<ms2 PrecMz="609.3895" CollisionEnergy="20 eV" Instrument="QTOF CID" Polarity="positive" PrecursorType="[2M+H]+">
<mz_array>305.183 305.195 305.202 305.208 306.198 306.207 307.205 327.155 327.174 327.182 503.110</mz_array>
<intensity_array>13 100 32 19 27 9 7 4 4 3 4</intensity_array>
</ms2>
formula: C16H24N4O2
